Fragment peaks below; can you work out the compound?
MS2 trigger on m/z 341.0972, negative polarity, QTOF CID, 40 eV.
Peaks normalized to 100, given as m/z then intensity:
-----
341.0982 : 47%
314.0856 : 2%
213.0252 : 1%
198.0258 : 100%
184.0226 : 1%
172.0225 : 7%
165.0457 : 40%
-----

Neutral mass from [M-H]-: 341.0972 + 1.0073 = 342.1045 Da.
formula_candidates=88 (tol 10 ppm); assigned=C18H18N2O3S; error=+1.9 ppm; rdbe=11
Peak-by-peak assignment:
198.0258 C11H6N2S-, loss of C7H11O3
172.0225 C10H6NS-, loss of C8H11NO3
Pieces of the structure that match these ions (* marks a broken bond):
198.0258 *Nc1sc(-c2ccccc2)cc1C#N
172.0225 *Nc1sc(-c2ccccc2)cc1*
Conclusion: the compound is N#Cc1cc(-c2ccccc2)sc1NC(=O)COCC1CCCO1, formula C18H18N2O3S.
